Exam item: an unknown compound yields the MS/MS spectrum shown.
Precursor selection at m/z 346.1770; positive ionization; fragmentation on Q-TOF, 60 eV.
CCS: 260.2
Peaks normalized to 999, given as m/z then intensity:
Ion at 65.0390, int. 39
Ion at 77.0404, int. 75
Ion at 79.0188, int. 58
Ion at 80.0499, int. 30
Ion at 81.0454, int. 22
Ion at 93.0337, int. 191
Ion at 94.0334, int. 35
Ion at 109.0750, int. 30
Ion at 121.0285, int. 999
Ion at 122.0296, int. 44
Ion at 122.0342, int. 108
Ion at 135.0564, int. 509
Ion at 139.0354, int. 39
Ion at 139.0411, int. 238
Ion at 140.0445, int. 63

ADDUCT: [M+H]+
NEUTRAL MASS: 345.1689
PRECURSOR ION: C18H24N3O4+
FORMULA: C18H23N3O4
RDBE: 9
GROUPS: carboxylic acid; amide; furan; pyrazole
SMILES: c1c(CNC(=O)c2cc(C3CC3)n(C(C)(C)C)n2)oc(C)c1C(=O)O
